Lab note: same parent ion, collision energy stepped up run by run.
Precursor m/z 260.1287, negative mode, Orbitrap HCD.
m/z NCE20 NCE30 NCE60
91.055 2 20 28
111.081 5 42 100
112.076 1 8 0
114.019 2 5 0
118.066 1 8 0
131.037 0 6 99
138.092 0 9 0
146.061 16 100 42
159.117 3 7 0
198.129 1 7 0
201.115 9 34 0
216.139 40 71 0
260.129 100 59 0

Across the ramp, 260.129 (C15H18NO3-) is the base peak at the low end and 111.081 (C7H11O-) at the high end.
Q: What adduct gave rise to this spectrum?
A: [M-H]-
Q: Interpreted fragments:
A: 216.139 C14H18NO-; 201.115 C13H15NO-; 146.061 C9H8NO-; 111.081 C7H11O-; 91.055 C7H7-
Q: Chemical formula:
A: C15H19NO3
Q: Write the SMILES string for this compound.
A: CN(CC(=O)O)C(=O)C1(c2ccccc2)CCCC1
